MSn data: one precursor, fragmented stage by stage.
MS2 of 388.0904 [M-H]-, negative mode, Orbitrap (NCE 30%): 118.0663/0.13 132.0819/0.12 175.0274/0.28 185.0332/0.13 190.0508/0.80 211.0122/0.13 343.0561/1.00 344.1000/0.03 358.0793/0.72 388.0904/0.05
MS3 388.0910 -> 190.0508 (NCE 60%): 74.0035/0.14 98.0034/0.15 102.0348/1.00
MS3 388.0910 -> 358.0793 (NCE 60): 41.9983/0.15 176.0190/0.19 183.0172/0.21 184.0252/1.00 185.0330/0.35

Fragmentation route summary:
C19H13F3N3O3- -(C9H5F3N2)-> C10H8NO3-
C19H13F3N3O3- -(CH2O)-> C18H11F3N3O2-
{"formula": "C19H14F3N3O3", "smiles": "CN1C(=O)N(c2ccc(C#N)c(C(F)(F)F)c2)C(=O)C1(CO)c1ccccc1"}
